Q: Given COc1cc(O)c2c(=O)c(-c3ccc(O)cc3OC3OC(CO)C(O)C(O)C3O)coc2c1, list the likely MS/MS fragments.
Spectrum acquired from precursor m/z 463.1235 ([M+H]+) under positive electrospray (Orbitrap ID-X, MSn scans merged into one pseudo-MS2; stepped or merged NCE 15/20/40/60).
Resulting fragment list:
**big peaks [over 30%]** 231.066, 301.071 [C16H13O6+]
**mid-size peaks [5 to 30%]** 107.049 [C7H7O+], 123.008 [C6H3O3+], 161.024 [C9H5O3+], 167.034 [C8H7O4+], 171.044, 188.047, 203.071, 216.042 [C12H8O4+], 245.081, 259.060 [C14H11O5+]
**small peaks [up to 5%]** 68.997 [C3HO2+], 105.034 [C7H5O+], 175.076, 240.042 [C14H8O4+]
